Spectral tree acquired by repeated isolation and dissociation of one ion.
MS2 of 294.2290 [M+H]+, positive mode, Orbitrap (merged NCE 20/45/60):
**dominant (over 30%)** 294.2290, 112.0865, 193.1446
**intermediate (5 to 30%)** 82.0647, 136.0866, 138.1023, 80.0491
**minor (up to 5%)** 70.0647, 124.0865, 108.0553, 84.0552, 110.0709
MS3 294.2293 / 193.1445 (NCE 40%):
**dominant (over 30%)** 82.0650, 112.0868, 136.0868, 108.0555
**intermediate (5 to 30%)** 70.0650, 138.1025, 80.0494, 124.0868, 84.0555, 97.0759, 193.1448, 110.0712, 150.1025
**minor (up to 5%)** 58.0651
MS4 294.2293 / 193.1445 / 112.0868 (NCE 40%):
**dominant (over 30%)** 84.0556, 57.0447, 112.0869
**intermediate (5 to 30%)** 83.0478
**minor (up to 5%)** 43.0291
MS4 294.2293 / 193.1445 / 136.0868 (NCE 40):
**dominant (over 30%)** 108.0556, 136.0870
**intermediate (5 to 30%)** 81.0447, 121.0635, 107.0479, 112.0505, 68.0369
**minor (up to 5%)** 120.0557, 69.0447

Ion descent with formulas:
C15H28N5O+, minus C5H11NO gives C10H17N4+, minus C5H7N gives C5H10N3+
C15H28N5O+, minus C5H11NO gives C10H17N4+, minus C3H7N gives C7H10N3+
{"formula": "C15H27N5O", "smiles": "CCN(CC)C(=O)CN1CCN(c2nccn2CC)CC1"}
